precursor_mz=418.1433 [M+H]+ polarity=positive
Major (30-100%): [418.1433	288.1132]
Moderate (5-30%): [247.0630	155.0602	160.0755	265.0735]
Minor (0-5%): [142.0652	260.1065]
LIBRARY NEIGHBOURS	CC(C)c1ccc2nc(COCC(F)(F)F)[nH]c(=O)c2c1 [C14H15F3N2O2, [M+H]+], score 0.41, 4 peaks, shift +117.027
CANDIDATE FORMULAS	C15H22Cl2FN9 (+0.2 ppm), C20H29ClFNOS2 (-0.7 ppm), C23H20ClN5O (+0.9 ppm), C12H23Cl2F2N9O (-2.5 ppm); 79 CHNOPSFCl formulas within 5 ppm
FORMULA	C23H20ClN5O
FRAGMENTS	288.1132 C18H14N3O+, 247.0630 C13H12ClN2O+, 155.0602 C10H7N2+
SMILES	Cc1nn(Cc2cccc(C(=O)NN=Cc3cccc4cccnc34)c2)c(C)c1Cl
INSTRUMENT	Orbitrap ID-X
COLLISION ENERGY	NCE 20%
